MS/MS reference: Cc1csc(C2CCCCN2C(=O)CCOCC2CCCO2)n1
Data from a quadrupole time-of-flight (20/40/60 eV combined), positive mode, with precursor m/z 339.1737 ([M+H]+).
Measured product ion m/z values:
tall: 339.1746 [C17H27N2O3S+], 84.0809 [C5H10N+], 100.0220 [C4H6NS+] | medium: 183.0957 [C9H15N2S+], 166.0690 [C9H12NS+], 237.1060 [C12H17N2OS+], 70.0652 [C4H8N+], 85.0649 [C5H9O+], 138.0374 [C7H8NS+], 112.0220 [C5H6NS+] | short: 114.0376 [C5H8NS+], 255.1165 [C12H19N2O2S+], 226.1444 [C12H20NO3+], 137.0298 [C7H7NS+], 67.0543 [C5H7+], 240.1592 [C13H22NO3+], 124.0762 [C7H10NO+], 138.0916 [C8H12NO+], 151.0453 [C8H9NS+], 168.0615
